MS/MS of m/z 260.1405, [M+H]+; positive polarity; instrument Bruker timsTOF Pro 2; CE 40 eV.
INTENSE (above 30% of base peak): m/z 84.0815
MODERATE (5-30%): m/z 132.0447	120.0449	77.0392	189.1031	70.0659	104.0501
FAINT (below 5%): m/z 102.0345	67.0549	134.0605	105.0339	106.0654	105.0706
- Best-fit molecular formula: C14H17N3O2
- 2D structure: CC(NC1CC1)C(=O)NCc1noc2ccccc12
- Compound: N-[(1,2-benzoxazol-3-yl)methyl]-2-(cyclopropylamino)propanamide
